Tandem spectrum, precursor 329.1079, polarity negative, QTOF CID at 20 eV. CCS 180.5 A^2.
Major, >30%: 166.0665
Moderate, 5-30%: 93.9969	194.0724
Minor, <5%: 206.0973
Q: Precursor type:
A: [M-H]-
Q: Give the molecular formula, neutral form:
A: C16H18N4O2S
Q: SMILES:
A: c1cccc2c(-n3cc(C(C)(C)NS(C)(=O)=O)nn3)cccc12
